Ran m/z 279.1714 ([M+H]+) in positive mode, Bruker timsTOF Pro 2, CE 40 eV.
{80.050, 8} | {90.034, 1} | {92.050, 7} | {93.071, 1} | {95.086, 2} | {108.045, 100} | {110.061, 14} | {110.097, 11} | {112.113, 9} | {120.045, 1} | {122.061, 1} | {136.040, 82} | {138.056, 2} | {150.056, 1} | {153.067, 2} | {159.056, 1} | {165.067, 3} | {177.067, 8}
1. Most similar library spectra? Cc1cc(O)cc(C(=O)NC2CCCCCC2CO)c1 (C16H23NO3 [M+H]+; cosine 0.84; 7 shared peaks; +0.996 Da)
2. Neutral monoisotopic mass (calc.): 278.1630
3. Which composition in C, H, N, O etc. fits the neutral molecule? C15H22N2O3
4. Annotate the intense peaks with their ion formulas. 177.067 C9H9N2O2+; 136.040 C7H6NO2+; 112.113 C7H14N+; 110.097 C7H12N+; 110.061 C6H8NO+; 108.045 C6H6NO+; 92.050 C6H6N+; 80.050 C5H6N+
5. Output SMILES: COCC1CCCN(C(=O)c2cc(C)nc(O)c2)CC1
